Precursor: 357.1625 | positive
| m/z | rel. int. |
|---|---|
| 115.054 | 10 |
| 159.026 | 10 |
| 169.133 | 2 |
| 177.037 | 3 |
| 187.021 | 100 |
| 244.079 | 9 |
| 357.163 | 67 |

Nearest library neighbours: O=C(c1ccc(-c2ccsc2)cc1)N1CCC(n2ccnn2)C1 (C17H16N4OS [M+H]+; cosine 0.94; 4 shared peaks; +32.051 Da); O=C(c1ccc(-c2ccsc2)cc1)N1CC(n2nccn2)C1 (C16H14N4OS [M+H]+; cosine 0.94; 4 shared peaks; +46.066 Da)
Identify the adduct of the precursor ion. [M+H]+
Neutral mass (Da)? 356.1558
Q: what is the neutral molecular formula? C20H24N2O2S
Any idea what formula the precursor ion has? C20H25N2O2S+
In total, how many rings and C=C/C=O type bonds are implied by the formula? 10
What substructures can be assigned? amide, tertiary amine, benzene ring, thiophene
Annotated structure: O=C(c1ccc(-c2ccsc2)cc1)N1CCCN(C2CCOC2)CC1
MS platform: Orbitrap ID-X
Which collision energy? merged NCE 20/45/60
